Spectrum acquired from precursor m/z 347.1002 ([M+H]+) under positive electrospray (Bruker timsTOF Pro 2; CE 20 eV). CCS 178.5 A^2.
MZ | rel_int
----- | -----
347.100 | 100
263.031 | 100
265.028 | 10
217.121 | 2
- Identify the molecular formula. C16H18N4OS2
- Interpreted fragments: 263.031 C12H11N2OS2+
- Structure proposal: CN(CCC#N)C(=O)Nc1ccc(Sc2nc(C)cs2)cc1C
